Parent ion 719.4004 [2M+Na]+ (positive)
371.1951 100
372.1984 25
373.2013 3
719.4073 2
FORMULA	C19H28N2O4
INSTRUMENT	Bruker timsTOF Pro 2
COLLISION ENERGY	20 eV
CCS	268.2
